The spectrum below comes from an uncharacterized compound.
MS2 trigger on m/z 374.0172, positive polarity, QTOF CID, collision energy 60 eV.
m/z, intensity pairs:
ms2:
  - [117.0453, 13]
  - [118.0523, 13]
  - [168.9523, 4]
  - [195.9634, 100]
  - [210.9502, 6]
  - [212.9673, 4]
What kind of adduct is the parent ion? [M+H]+. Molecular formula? C13H16BrN3O3S. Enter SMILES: CCOC1(C)CN(S(=O)(=O)c2c[nH]c3ncc(Br)cc23)C1. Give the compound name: 1-({5-bromo-1H-pyrrolo[2,3-b]pyridin-3-yl}sulfonyl)-3-ethoxy-3-methylazetidine.
